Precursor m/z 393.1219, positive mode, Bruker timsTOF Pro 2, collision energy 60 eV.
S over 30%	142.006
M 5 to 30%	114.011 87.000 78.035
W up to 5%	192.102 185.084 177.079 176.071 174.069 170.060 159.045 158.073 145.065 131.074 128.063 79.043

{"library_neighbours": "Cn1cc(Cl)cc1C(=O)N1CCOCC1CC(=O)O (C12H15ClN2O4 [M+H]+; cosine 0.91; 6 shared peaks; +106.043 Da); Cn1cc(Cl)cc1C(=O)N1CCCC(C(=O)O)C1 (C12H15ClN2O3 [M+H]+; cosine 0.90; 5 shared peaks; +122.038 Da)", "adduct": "[M+H]+", "formula": "C19H21ClN2O5", "precursor_ion": "C19H22ClN2O5+", "fragments": "192.102 C11H14NO2+; 176.071 C10H10NO2+; 142.006 C6H5ClNO+; 114.011 C5H5ClN+; 78.035 C5H4N+", "rdbe": "10", "smiles": "COc1cc2c(cc1OC)C(CC(=O)O)N(C(=O)c1cc(Cl)cn1C)CC2"}
